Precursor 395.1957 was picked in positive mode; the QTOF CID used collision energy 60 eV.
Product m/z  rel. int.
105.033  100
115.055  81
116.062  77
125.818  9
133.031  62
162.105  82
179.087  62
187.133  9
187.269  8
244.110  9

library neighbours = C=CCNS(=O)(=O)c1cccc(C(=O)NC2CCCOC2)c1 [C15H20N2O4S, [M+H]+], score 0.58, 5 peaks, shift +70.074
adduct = [M+H]+
formula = C23H26N2O4
smiles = c1ccc(C(=O)NC2CC2)cc1C(=O)N1CCc2cc(OC)c(OC)cc2CC1
